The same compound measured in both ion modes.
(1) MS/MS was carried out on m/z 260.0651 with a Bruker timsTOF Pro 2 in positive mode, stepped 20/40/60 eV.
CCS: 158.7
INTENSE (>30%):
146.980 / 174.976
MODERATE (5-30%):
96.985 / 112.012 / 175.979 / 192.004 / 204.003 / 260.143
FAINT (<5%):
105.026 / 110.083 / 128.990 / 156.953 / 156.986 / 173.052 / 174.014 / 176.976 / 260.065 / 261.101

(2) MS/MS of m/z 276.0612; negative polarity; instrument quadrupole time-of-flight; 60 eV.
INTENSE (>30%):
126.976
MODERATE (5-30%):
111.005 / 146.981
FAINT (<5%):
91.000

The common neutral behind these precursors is 277.0684 from 260.0651 as [M+H-H2O]+; 277.0685 from 276.0612 as [M-H]-.
FORMULA: C12H14ClF2NO2
FRAGMENTS: from the [M-H]- precursor, 146.981 C6H2ClF2-; 126.976 C6HClF-; 111.005 C6HF2-
SMILES: CCC(O)CCNC(=O)c1cc(F)c(Cl)cc1F
